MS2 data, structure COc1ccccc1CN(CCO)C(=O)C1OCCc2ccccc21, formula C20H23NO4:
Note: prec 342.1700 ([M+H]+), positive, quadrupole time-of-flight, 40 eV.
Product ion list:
Product m/z   Abundance
     77.039           2
     91.055         100
     93.071          15
    105.071           5
    121.066          84
    133.065          18
Collision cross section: 176.3
